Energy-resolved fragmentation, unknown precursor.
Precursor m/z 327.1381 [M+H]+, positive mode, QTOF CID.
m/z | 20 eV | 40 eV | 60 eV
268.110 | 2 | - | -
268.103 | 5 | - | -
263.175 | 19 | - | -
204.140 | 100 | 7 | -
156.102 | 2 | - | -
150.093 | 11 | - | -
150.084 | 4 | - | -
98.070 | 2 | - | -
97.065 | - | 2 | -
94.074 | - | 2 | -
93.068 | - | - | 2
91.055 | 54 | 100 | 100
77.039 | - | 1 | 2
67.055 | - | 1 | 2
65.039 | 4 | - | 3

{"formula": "C15H22N2O4S", "smiles": "NC(=O)CC(NS(=O)(=O)Cc1ccccc1)C1CCOCC1"}
